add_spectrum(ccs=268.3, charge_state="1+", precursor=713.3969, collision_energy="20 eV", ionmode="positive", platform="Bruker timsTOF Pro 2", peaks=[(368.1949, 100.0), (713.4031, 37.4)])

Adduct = [2M+Na]+
Formula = C19H27N3O3
Fragments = 368.1949 C19H27N3NaO3+
